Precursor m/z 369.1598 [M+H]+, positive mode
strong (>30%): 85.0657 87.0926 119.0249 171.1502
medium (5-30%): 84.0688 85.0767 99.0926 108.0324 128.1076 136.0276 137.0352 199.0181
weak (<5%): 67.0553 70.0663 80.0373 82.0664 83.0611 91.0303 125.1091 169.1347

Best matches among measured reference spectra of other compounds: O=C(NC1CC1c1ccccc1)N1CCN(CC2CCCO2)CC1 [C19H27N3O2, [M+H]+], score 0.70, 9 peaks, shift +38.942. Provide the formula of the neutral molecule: C16H24N4O4S. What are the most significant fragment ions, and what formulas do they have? 171.1502 C9H19N2O+, 87.0926 C4H11N2+, 85.0657 C5H9O+. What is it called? N-(6-methanesulfonylpyridin-3-yl)-4-[(oxolan-2-yl)methyl]piperazine-1-carboxamide. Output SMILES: CS(=O)(=O)c1ccc(NC(=O)N2CCN(CC3CCCO3)CC2)cn1. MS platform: Bruker timsTOF Pro 2. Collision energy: 60 eV. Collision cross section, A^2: 186.9.
